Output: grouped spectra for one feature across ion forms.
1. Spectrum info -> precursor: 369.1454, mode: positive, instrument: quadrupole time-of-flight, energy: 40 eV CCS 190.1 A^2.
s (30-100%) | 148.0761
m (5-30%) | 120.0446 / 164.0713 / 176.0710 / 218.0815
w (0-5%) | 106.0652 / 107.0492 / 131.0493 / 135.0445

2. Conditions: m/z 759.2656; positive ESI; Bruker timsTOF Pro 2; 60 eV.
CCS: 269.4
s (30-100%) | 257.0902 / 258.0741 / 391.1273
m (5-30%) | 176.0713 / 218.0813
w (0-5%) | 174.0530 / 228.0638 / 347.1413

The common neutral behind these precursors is 368.1381 from 369.1454 as [M+H]+; 368.1382 from 759.2656 as [2M+Na]+.
1. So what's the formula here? C20H20N2O5
2. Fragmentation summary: from the [2M+Na]+ precursor, 391.1273 C20H20N2NaO5+; 257.0902 C12H14N2NaO3+; 218.0813 C12H12NO3+; 176.0713 C10H10NO2+
3. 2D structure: CC1Oc2ccccc2N(CCC(=O)NC(C(=O)O)c2ccccc2)C1=O
